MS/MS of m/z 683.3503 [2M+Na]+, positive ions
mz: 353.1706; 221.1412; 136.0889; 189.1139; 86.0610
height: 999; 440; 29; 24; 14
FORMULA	C16H22N6O2
PRECURSOR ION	C32H44N12NaO4+
SMILES	COC1CC(c2nc(C3CC3)n[nH]2)N(Cc2noc(C3CC3)n2)C1
INSTRUMENT	Bruker timsTOF Pro 2
COLLISION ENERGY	20/40/60 eV combined
CCS	255.7
